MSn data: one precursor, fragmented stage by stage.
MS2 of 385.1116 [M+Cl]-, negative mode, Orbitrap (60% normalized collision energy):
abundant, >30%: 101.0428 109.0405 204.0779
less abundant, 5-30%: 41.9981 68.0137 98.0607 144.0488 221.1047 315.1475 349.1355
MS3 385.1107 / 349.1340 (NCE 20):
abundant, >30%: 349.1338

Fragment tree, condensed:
C16H22ClN4O3S-, minus ClH gives C16H21N4O3S-
Question: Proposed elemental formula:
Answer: C16H22N4O3S
Question: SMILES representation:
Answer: Cc1nc(C(=O)N2CCC(NC(=O)C3CCCSC3)C2)cc(=O)[nH]1
